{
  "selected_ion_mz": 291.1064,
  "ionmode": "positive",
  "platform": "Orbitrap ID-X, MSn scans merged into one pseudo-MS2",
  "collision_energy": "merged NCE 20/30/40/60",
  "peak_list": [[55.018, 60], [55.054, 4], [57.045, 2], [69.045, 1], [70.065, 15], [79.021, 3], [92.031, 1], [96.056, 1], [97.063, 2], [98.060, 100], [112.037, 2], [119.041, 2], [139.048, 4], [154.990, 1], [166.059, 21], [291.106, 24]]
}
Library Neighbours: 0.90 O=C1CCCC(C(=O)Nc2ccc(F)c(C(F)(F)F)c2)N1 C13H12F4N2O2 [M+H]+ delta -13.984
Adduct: [M+H]+
Formula: C11H13F3N4O2
Fragments: 166.059 C5H7F3N3+, 98.060 C5H8NO+, 70.065 C4H8N+, 55.054 C4H7+, 55.018 C3H3O+
Groups: amide, lactam, pyrazole, trifluoromethyl
Smiles: O=C1CCCC(C(=O)Nc2cnn(CC(F)(F)F)c2)N1
